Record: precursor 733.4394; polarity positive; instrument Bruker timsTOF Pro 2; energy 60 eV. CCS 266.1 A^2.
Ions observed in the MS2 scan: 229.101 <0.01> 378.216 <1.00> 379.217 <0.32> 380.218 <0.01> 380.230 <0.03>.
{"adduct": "[2M+Na]+", "neutral_mass": "355.2260", "formula": "C21H29N3O2", "smiles": "CCN1CC(CN(C)C(=O)c2cc(C)n(CC)c2C)Oc2ccccc21", "name": "1-ethyl-N-[(4-ethyl-3,4-dihydro-2H-1,4-benzoxazin-2-yl)methyl]-N,2,5-trimethyl-1H-pyrrole-3-carboxamide"}
